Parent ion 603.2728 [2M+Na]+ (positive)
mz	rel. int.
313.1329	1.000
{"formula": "C16H19FN2O2", "instrument": "Bruker timsTOF Pro 2", "collision_energy": "stepped 20/40/60 eV", "ccs": "238.5"}
